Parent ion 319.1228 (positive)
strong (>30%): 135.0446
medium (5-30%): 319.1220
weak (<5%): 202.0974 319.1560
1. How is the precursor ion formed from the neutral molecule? [M+H]+
2. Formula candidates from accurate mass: C15H15F5N2 (-0.1 ppm), C15H18N4O2S (+1.5 ppm), C11H23FO7S (+2.1 ppm), C12H25ClFO4P (-2.4 ppm), C10H18F4N4OS (+5.6 ppm); 60 CHNOPSFCl formulas within 10 ppm
3. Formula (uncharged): C15H18N4O2S
4. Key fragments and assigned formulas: 135.0446 C8H7O2+
5. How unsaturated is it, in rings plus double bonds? 9
6. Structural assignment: COc1ccccc1C(=O)N1CCN(c2nc(C)ns2)CC1
7. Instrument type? Bruker timsTOF Pro 2
8. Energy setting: 20 eV
9. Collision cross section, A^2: 174.9
